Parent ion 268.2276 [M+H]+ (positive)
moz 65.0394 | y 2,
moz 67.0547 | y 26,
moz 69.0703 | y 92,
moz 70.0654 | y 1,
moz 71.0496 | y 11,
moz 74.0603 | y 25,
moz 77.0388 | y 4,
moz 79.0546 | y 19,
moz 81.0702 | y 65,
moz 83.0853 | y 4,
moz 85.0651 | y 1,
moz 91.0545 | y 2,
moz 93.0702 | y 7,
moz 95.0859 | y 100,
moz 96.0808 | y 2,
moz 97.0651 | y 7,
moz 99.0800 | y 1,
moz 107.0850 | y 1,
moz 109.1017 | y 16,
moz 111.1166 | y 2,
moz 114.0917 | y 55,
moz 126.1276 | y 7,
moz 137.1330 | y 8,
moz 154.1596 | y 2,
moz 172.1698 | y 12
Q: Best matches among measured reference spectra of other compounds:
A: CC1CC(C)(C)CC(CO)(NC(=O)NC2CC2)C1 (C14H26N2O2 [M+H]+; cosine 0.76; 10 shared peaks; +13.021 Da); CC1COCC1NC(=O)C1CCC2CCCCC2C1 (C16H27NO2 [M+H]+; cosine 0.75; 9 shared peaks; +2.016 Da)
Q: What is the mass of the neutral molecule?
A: 267.2198
Q: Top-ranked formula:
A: C16H29NO2
Q: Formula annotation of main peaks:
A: 114.0917 C6H12NO+, 109.1017 C8H13+, 95.0859 C7H11+, 81.0702 C6H9+, 79.0546 C6H7+, 74.0603 C3H8NO+, 69.0703 C5H9+, 67.0547 C5H7+
Q: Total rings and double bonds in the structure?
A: 3
Q: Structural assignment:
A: C(=O)(NC1CCOC(C(CC)CC)C1)C1CCCC1
Q: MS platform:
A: Bruker timsTOF Pro 2
Q: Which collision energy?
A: 40 eV
Q: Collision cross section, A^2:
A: 166.7
